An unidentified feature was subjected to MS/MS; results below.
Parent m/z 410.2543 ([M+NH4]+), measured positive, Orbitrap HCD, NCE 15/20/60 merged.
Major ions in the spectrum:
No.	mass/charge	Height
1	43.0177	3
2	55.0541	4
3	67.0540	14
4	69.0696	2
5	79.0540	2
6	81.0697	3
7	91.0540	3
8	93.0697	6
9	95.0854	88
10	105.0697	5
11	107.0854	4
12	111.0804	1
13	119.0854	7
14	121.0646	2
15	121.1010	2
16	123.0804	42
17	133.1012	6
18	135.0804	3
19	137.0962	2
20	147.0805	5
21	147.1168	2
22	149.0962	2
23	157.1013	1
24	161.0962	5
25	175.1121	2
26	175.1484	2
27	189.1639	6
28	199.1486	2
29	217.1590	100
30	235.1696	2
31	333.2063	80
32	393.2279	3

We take [M+NH4]+, so the intact neutral weighs 410.2543 - 18.0338 = 392.2205 Da.
30 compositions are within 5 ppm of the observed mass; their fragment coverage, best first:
C22H32O6 +1.5 ppm, 100%
C16H25FN10O +2.0 ppm, 100%
C13H26F2N10O2 -0.9 ppm, 97%
C23H36OS2 -0.7 ppm, 80%
C23H28N4O2 -1.9 ppm, 80%
Fragment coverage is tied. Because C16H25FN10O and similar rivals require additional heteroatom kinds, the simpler C22H32O6 is chosen (+1.5 ppm; RDBE 7).
Fragment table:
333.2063 C20H29O4+, loss of C2H7NO2
217.1590 C15H21O+, loss of C7H15NO5
123.0804 C8H11O+, loss of C14H25NO5
119.0854 C9H11+, loss of C13H25NO6
95.0854 C7H11+, loss of C15H25NO6
93.0697 C7H9+, loss of C15H27NO6
67.0540 C5H7+, loss of C17H29NO6
Structural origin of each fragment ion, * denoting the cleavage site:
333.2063 *C1(C)C(OC(=O)C2(C)OC2C)CCC2(C)CC(=O)C(=C(C)C)CC21
217.1590 *C1CCC2(C)CC(=O)C(=C(C)C)CC2C1(*)C
67.0540 *CC(*)=C(C)C
Confirmed: CC(=O)OC1(C)C(OC(=O)C2(C)OC2C)CCC2(C)CC(=O)C(=C(C)C)CC21 (C22H32O6).
Natural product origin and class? Terpenoids > Sesquiterpenoids
